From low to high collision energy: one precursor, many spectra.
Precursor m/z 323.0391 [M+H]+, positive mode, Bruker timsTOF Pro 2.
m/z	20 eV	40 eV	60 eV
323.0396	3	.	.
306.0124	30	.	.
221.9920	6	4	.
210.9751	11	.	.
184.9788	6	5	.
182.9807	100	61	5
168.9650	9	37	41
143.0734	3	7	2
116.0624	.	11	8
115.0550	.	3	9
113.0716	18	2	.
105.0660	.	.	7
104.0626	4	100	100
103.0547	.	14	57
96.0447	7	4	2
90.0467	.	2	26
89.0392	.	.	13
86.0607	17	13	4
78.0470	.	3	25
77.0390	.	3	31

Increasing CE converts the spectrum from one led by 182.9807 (C8H8Br+) to one led by 104.0626 (C8H8+).
Formula	C14H15BrN2O2
Smiles	c1(NC(=O)CCc2ccccc2Br)cnoc1CC
